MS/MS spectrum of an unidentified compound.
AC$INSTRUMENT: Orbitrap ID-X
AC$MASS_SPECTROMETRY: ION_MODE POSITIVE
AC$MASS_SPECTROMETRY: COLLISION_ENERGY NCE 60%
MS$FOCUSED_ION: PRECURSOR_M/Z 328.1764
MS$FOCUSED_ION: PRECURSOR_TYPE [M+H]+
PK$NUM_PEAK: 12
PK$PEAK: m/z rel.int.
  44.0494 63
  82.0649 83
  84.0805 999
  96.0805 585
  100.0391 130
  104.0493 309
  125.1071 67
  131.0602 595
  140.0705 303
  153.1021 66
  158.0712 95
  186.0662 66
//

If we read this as [M+H]+, the neutral should be 328.1764 - 1.0073 = 327.1691 Da.
The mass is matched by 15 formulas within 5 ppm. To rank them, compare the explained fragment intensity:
C17H21N5O2 -1.2 ppm, 100%
C14H22FN5O3 -4.7 ppm, 95%
C12H22ClN9 +1.4 ppm, 82%
Preferred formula C17H21N5O2 -- -1.2 ppm, RDBE 10, strongest fragment support.
Peak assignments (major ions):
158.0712 C9H8N3+, loss of C8H14N2O2
140.0705 C7H10NO2+, loss of C10H12N4
125.1071 C7H13N2+, loss of C10H9N3O2
104.0493 C7H6N+, loss of C10H16N4O2
96.0805 C6H10N+, loss of C11H12N4O2
84.0805 C5H10N+, loss of C12H12N4O2; tetrahydropyridinium (piperidine type)
82.0649 C5H8N+, loss of C12H14N4O2
Structural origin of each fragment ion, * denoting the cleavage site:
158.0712 *Cn1cnc(-c2ccccc2)n1
140.0705 *C(=O)C1CCCCN1C(*)=O
84.0805 *C1CCCCN1*
82.0649 *C1CCCCN1*
What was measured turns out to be CNC(=O)C1CCCCN1C(=O)Cn1cnc(-c2ccccc2)n1, i.e. C17H21N5O2.
